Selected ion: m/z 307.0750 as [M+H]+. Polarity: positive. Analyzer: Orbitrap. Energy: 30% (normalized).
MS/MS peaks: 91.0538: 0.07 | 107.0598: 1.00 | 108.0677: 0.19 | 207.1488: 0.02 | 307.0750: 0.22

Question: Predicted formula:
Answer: C14H14N2O4S
Question: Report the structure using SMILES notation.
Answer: Nc1ccc(NS(=O)(=O)c2ccc3c(c2)OCCO3)cc1
Question: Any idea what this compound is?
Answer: N-(4-aminophenyl)-2,3-dihydro-1,4-benzodioxine-6-sulfonamide
